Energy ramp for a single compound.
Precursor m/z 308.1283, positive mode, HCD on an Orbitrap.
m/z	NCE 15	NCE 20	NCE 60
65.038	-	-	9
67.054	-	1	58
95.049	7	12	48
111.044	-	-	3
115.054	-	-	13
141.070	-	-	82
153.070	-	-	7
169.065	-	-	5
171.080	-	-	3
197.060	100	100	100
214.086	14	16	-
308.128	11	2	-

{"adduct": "[M+H]+", "formula": "C19H17NO3", "smiles": "O=C(NCCc1ccoc1)c1ccc(Oc2ccccc2)cc1"}
